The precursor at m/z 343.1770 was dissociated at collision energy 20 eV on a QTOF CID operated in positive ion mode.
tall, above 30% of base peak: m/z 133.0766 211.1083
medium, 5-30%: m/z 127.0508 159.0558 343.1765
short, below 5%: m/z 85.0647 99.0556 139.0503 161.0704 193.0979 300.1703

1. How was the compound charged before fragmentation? [M+H]+
2. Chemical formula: C18H22N4O3
3. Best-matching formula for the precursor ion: C18H23N4O3+
4. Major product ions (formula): 300.1703 C17H22N3O2+, 159.0558 C9H7N2O+, 133.0766 C8H9N2+
5. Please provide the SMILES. Cc1ccc(-c2noc(NC3CCN(C4CCOCC4)C3=O)n2)cc1
